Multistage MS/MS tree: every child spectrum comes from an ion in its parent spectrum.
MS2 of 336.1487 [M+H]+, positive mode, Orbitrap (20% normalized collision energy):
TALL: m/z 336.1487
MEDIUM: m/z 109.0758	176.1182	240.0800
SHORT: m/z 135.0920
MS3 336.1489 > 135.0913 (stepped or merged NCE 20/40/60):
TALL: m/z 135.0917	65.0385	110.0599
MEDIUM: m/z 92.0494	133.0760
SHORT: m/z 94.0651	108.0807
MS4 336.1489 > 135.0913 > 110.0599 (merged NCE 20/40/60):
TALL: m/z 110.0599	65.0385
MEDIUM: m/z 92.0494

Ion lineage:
C15H22N5O2S+ -(C7H11N3O2S)-> C8H11N2+
Formula: C15H21N5O2S
Name: 1-[(1,4-dimethyl-1H-pyrazol-5-yl)sulfonyl]-4-(4-methylpyridin-2-yl)piperazine
Smiles: Cc1ccnc(N2CCN(S(=O)(=O)c3c(C)cnn3C)CC2)c1
